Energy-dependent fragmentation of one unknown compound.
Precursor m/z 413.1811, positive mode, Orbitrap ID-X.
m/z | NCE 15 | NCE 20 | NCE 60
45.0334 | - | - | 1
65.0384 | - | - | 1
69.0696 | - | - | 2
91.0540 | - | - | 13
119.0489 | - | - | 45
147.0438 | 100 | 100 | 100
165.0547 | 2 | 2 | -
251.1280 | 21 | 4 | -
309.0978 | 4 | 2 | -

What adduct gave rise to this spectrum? [M+H]+. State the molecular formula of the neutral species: C20H28O9. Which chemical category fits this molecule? Lipids and lipid-like molecules > Fatty Acyls > Fatty acyl glycosides. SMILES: CC(CC(C)OC1OC(CO)C(O)C(O)C1O)OC(=O)C=Cc1ccc(O)cc1. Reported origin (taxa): Vaccinium myrtillus.
